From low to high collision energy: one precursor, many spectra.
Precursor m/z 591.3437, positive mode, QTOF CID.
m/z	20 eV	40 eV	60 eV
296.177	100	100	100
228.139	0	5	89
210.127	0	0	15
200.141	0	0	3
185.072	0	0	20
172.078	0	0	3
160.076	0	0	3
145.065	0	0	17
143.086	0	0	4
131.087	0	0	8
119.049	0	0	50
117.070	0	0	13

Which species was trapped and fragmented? [2M+H]+. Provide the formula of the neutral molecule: C18H21N3O. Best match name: 5-{3-[(1H-imidazol-1-yl)methyl]benzoyl}-5-azaspiro[3.4]octane. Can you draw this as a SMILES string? O=C(c1cccc(Cn2ccnc2)c1)N1CCCC12CCC2.
